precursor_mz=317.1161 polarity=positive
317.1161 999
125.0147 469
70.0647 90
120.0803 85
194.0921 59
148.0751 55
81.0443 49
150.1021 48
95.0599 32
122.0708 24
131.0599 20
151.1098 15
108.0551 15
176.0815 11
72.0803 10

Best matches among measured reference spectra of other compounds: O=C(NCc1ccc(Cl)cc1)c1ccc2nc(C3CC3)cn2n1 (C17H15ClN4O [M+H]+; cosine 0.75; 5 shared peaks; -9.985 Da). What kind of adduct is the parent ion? [M+H]+. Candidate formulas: C16H17ClN4O (-0.8 ppm), C12H26FO2PS2 (-2.4 ppm), C9H14ClFN10 (+4.0 ppm), C13H18ClFN4O2 (-4.5 ppm), C12H23F2O3PS (+4.6 ppm); 30 CHNOPSFCl formulas within 5 ppm. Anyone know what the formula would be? C16H17ClN4O. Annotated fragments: 125.0147 C7H6Cl+, 81.0443 C4H5N2+, 70.0647 C4H8N+. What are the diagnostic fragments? 125.0147 = chlorobenzyl; 70.0647 = pyrrolinium (proline/pyrrolidine immonium). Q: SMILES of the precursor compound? O=C(NCc1ccccc1Cl)c1ccc(N2CCCC2)nn1. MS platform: Orbitrap ID-X. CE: NCE 20/60 merged.
